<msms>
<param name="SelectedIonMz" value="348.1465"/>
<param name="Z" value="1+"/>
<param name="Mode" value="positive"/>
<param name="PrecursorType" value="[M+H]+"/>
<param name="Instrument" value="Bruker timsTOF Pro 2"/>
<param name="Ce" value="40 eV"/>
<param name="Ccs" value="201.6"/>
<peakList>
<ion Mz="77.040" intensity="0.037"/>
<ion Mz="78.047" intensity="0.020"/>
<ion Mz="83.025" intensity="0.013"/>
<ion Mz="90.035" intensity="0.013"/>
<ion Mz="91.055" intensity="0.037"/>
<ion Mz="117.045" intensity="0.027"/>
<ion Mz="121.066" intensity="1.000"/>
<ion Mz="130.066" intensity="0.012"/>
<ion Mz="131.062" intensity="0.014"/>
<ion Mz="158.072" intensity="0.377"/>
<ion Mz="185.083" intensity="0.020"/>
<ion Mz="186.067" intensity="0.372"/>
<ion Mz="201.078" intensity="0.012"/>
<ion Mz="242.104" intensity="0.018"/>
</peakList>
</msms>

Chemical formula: C19H17N5O2. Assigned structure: COc1ccc(Cc2noc(-c3ccc(-c4nnc(C)[nH]4)cc3)n2)cc1.
